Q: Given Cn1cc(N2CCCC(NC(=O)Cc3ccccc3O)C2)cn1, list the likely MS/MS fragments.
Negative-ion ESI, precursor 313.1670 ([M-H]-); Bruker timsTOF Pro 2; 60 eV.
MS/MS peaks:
<pre>
77.0386, 4 "C6H5-"
106.0424, 14 "C5H4N3-"
106.0473, 2
107.0504, 100 "C7H7O-"
133.0297, 19 "C8H5O2-"
</pre>
